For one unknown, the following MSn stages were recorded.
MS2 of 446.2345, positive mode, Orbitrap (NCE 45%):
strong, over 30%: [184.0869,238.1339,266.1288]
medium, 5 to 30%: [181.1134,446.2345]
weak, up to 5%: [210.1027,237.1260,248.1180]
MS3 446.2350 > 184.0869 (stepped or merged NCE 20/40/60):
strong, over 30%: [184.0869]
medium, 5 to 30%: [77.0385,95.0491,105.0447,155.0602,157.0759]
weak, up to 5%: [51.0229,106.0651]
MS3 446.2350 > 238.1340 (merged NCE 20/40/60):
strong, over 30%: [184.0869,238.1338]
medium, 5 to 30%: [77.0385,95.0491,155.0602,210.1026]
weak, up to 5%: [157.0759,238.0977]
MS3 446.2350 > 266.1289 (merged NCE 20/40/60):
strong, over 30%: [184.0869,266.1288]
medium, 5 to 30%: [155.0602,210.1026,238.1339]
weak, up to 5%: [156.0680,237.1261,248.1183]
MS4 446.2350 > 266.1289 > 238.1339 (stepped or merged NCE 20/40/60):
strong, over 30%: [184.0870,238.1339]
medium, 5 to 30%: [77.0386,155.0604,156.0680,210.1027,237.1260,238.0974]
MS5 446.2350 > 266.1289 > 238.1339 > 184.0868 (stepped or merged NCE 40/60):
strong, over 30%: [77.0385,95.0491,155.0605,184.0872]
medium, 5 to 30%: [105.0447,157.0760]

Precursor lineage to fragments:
C26H29FN5O+ -(C15H19FN2O)-> C11H10N3+
C26H29FN5O+ -(C11H13FN2O)-> C15H16N3+
C26H29FN5O+ -(C10H13FN2)-> C16H16N3O+ -(CO)-> C15H16N3+ -(C4H6)-> C11H10N3+
1. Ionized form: [M+H]+
2. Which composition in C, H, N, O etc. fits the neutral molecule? C26H28FN5O
3. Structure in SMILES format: C(=O)(C1CCN(c2ccc(-c3ccccc3)nn2)CC1)N1CCN(c2ccccc2F)CC1
